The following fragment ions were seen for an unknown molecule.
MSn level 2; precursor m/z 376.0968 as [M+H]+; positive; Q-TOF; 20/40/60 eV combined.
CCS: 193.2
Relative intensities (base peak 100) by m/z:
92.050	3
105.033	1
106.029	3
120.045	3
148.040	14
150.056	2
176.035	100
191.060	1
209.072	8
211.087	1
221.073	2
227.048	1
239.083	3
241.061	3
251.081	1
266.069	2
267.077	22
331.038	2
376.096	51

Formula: C17H17N3O5S
Smiles: CN(C)S(=O)(=O)c1cccc(NC(=O)c2ccc3c(c2)OCC(=O)N3)c1
